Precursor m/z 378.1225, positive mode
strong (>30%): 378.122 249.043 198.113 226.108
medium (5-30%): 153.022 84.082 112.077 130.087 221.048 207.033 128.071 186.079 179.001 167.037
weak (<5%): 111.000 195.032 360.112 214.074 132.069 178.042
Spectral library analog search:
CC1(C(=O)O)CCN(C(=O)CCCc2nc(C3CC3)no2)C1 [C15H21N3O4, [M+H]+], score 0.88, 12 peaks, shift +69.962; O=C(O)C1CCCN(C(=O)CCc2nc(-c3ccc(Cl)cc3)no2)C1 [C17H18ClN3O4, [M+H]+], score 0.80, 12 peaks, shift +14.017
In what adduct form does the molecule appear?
[M+H]+
MONOISOTOPIC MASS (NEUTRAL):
377.1142
Q: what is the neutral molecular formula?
C18H20ClN3O4
Precursor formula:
C18H21ClN3O4+
Which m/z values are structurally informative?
84.082 = tetrahydropyridinium (piperidine type)
Compute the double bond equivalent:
10
Enter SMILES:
O=C(O)C1CCCN(C(=O)CCCc2nc(-c3ccc(Cl)cc3)no2)C1
Which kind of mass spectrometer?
Bruker timsTOF Pro 2
Energy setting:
20/40/60 eV combined
Collision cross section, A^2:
186.2
